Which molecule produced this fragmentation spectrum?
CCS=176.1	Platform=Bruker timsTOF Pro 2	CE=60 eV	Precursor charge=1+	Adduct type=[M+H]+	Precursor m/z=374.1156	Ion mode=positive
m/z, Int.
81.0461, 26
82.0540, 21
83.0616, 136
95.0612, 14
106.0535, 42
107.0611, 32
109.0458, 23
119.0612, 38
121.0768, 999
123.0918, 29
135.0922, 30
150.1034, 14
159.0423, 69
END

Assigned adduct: [M+H]+. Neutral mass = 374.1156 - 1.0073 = 373.1083 Da.
Formula: C16H18F3N3O2S, +3.1 ppm, RDBE 8 (one of 114 candidates at 10 ppm).
Product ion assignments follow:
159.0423 C8H6F3+, loss of C8H13N3O2S
83.0616 C4H7N2+, loss of C12H12F3NO2S
Substructures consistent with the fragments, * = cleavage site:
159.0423 *Cc1ccccc1C(F)(F)F
The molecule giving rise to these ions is O=S(=O)(Cc1ccccc1C(F)(F)F)NCC1CCn2ccnc2C1 (C16H18F3N3O2S).
